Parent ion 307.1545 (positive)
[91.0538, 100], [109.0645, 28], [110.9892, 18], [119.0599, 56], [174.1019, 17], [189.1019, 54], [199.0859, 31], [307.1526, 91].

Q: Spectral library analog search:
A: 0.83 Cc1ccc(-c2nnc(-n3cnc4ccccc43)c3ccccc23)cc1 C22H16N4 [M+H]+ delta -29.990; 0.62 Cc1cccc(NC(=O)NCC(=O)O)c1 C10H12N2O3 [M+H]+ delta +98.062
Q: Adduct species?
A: [M+H]+
Q: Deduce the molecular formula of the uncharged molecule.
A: C18H18N4O
Q: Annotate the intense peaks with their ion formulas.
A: 174.1019 C10H12N3+, 91.0538 C7H7+
Q: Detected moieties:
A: ketone, aniline nitrogen, benzene ring
Q: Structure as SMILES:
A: CC(=O)c1nnc(-c2ccc(C)cc2)n1Nc1ccc(C)cc1
Q: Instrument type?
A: Orbitrap ID-X
Q: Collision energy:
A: merged NCE 20/30/60
